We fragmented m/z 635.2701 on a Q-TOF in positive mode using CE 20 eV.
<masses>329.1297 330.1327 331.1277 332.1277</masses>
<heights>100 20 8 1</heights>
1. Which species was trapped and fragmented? [2M+Na]+
2. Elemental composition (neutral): C16H22N2O2S
3. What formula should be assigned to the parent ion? C32H44N4NaO4S2+
